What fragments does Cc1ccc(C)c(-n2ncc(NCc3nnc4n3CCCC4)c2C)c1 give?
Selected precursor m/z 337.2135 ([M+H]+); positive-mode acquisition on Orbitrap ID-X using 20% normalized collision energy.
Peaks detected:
mz,intensity,formula
124.087,100,C6H10N3+
136.087,6,C7H10N3+
202.134,2,C12H16N3+
214.134,19,C13H16N3+
337.214,77,C19H25N6+
